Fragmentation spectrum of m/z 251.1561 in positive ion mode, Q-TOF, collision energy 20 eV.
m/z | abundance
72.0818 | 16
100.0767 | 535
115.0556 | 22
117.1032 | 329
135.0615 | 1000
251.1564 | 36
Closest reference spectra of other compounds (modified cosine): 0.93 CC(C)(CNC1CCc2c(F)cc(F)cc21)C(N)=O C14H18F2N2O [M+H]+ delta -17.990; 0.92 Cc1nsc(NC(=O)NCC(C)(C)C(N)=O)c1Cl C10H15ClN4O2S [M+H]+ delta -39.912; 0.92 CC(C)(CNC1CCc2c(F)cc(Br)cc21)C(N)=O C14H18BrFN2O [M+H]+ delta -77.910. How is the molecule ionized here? [M+H]+. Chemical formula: C14H19FN2O. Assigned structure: CC(C)(CNC1CCc2ccc(F)cc21)C(N)=O.
